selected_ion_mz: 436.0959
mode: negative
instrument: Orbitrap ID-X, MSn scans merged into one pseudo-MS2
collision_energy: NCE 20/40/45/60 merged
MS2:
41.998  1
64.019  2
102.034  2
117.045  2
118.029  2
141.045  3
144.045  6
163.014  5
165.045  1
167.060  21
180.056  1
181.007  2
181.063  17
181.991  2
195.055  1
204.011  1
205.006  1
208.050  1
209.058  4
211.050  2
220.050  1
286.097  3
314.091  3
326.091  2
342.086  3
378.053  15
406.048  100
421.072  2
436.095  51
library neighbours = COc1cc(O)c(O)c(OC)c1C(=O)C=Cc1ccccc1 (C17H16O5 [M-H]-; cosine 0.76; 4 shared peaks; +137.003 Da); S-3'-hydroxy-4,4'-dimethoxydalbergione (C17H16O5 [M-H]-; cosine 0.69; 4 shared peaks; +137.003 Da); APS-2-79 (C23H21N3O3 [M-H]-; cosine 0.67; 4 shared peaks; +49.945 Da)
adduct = [M-H]-
candidate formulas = C15H13F6N7O2 (-0.7 ppm), C22H22ClF2NO2S (+0.9 ppm), C12H23ClF2N5O6P (-2.5 ppm), C22H19N3O5S (-3.1 ppm); 135 CHNOPSFCl formulas within 5 ppm
formula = C22H19N3O5S
smiles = COc1cc(NC2=NS(=O)(=O)c3ccccc32)c(OC)cc1NC(=O)c1ccccc1
